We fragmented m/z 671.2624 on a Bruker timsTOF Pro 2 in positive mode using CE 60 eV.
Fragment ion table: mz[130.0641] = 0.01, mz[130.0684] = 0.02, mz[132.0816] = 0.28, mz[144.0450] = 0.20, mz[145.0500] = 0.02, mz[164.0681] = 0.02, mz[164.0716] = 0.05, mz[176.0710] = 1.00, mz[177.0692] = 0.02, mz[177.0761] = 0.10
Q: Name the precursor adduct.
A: [2M+H]+
Q: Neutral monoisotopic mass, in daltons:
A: 335.1270
Q: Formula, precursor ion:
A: C38H35N6O6+
Q: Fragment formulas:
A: 176.0710 C10H10NO2+, 164.0716 C9H10NO2+, 144.0450 C9H6NO+, 132.0816 C9H10N+
Q: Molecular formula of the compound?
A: C19H17N3O3
Q: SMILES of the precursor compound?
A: O=C(NCc1ccc(N2CCOC2=O)cc1)c1cc2ccccc2[nH]1
